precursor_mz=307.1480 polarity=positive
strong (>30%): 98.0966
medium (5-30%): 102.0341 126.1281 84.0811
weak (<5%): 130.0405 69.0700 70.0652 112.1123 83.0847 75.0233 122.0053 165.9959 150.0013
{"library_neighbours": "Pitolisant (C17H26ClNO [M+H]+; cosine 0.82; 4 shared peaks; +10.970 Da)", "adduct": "[M+H]+", "candidate_formulas": "C16H22N2O2S (+1.7 ppm), C8H18F4N6O2 (-6.6 ppm), C17H23O3P (+7.3 ppm), C14H21F3N2S (+9.7 ppm); 33 CHNOPSFCl formulas within 10 ppm", "formula": "C16H22N2O2S", "groups": "sulfone; tertiary amine; nitrile; benzene ring; piperidine", "name": "4-[2-(2,4-dimethylpiperidin-1-yl)ethanesulfonyl]benzonitrile", "smiles": "CC1CCN(CCS(=O)(=O)c2ccc(C#N)cc2)C(C)C1", "instrument": "Bruker timsTOF Pro 2", "collision_energy": "60 eV", "ccs": "173.0"}
